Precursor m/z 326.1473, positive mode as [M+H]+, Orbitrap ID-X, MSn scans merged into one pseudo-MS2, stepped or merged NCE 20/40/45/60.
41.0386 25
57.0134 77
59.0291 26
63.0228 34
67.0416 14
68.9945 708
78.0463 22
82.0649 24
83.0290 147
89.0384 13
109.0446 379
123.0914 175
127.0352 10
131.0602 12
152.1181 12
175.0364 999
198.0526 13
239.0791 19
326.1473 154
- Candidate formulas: C16H18F3N3O (-0.5 ppm), C8H20ClF4N7 (-1.4 ppm), C14H23N5S2 (+1.6 ppm), C13H25ClFN3OS (+2.9 ppm), C13H19N5O5 (+4.3 ppm); 20 CHNOPSFCl formulas within 5 ppm
- Neutral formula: C16H18F3N3O
- Give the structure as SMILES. Cc1nccn1CC1CN(Cc2ccc(OC(F)(F)F)cc2)C1
- Compound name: 2-methyl-1-[(1-{[4-(trifluoromethoxy)phenyl]methyl}azetidin-3-yl)methyl]-1H-imidazole
